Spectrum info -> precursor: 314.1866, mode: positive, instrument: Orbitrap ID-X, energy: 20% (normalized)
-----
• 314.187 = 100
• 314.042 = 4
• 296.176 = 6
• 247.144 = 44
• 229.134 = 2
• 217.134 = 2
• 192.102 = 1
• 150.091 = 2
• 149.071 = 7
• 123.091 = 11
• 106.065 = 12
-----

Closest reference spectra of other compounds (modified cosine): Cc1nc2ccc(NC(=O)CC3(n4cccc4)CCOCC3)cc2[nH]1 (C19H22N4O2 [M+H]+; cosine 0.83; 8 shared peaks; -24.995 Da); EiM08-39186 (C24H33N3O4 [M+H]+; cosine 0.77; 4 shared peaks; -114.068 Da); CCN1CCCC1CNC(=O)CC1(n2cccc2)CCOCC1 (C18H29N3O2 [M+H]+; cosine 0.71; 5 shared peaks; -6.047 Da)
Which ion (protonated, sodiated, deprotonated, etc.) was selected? [M+H]+
Q: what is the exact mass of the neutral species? 313.1790
So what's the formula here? C18H23N3O2
Compound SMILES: n1(C2(CC(=O)NCCc3ccccn3)CCOCC2)cccc1
Compound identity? EiM08-39196
